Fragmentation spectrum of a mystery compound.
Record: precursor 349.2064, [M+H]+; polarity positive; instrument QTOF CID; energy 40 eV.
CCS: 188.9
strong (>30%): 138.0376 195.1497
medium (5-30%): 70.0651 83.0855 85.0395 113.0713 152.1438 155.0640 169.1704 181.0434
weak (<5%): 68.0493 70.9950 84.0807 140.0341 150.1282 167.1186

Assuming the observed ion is [M+H]+, M is 349.2064 - 1.0073 = 348.1991 Da.
31 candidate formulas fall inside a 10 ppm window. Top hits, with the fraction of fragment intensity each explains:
C15H29FN4O2S -1.2 ppm, 96%
C18H28N4OS +2.1 ppm, 99%
C16H33N2O2PS -2.6 ppm, 96%
Best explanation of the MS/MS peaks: C18H28N4OS (+2.1 ppm, RDBE 7).
Candidate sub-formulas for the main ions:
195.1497 C11H19N2O+, loss of C7H10N2S
169.1704 C10H21N2+, loss of C8H8N2OS
152.1438 C10H18N+, loss of C8H11N3OS
138.0376 C7H8NS+, loss of C11H21N3O
113.0713 C5H9N2O+, loss of C13H20N2S
Rough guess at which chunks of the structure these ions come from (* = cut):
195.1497 *C(=O)NC1CCN(CC2CCCC2)C1
169.1704 *NC1CCN(CC2CCCC2)C1
152.1438 *C1CCN(CC2CCCC2)C1
138.0376 *Cc1csc(C2CC2)n1
Match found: C18H28N4OS / O=C(NCc1csc(C2CC2)n1)NC1CCN(CC2CCCC2)C1
